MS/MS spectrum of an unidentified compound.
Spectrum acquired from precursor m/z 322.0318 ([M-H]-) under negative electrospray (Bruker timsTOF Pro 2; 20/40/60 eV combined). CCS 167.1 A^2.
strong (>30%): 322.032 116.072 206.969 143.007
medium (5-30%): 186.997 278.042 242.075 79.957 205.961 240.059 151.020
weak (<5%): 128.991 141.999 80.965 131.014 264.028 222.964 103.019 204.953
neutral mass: 323.0394
precursor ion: C12H14ClFNO4S-
fragments: 278.042 C11H14ClFNO2S-, 206.969 C7H5ClFO2S-, 143.007 C7H5ClF-, 116.072 C5H10NO2-, 79.957 O3S-
neutral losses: CO2 (carbon dioxide) to 278.042
formula: C12H15ClFNO4S
rdbe: 5
groups: carboxylic acid; sulfonamide; benzene ring; aryl fluoride; aryl chloride
smiles: CCCN(CC(=O)O)S(=O)(=O)Cc1ccc(F)c(Cl)c1
